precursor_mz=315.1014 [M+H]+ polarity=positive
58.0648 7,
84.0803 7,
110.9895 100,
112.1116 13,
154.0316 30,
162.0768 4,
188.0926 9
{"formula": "C15H20Cl2N2O", "fragments": "112.1116 C7H14N+, 84.0803 C5H10N+, 58.0648 C3H8N+", "smiles": "c1(Cl)cccc(Cl)c1CC(=O)NCC1CCCN1CC", "instrument": "Orbitrap ID-X", "collision_energy": "NCE 60"}
